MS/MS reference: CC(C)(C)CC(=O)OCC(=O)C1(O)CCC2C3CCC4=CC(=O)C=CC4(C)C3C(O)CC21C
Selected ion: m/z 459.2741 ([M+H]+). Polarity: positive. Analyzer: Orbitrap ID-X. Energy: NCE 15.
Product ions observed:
57.0697 21
71.0852 22
99.0801 85
147.0801 50
157.0854 20
265.1582 20
279.1743 31
289.1587 38
307.1691 100
325.1796 93
441.2628 81
